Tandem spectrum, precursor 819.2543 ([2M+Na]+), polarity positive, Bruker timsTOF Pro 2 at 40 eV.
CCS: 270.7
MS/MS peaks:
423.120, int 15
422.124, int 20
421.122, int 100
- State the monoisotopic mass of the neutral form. 398.1321
- Elemental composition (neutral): C18H21ClF2N4O2
- What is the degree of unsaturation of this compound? 9
